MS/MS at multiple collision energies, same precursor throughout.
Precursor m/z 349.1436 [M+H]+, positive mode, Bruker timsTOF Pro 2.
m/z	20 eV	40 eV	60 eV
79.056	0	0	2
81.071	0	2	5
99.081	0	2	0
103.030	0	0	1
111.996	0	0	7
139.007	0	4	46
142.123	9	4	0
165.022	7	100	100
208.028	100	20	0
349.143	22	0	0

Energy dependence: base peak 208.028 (C9H7ClN3O+) at low CE -> 165.022 (C8H6ClN2+) at high CE.
Formula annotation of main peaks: 208.028 C9H7ClN3O+; 165.022 C8H6ClN2+
Empirical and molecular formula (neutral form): C17H21ClN4O2
Structure, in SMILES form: O=C(NCc1cn2cc(Cl)ccc2n1)N1CCOC2(CCCC2)C1
Substance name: N-({6-chloroimidazo[1,2-a]pyridin-2-yl}methyl)-6-oxa-9-azaspiro[4.5]decane-9-carboxamide
